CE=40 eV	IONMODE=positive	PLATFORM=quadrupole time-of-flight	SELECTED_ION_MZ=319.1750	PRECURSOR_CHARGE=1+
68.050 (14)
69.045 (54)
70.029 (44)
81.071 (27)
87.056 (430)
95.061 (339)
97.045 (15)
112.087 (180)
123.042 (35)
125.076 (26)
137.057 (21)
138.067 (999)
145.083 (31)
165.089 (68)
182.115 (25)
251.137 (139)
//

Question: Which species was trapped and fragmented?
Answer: [M+H]+
Question: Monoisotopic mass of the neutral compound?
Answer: 318.1667
Question: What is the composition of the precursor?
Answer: C14H22F3N4O+
Question: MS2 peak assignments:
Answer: 251.137 C11H18F3N2O+; 138.067 C6H8N3O+; 112.087 C5H10N3+; 95.061 C5H7N2+; 87.056 C3H7N2O+
Question: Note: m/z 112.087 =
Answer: C5H10N3+
Question: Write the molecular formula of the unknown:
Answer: C14H21F3N4O
Question: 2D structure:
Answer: O=C(NCCn1cccn1)NC1CCCCC1CC(F)(F)F
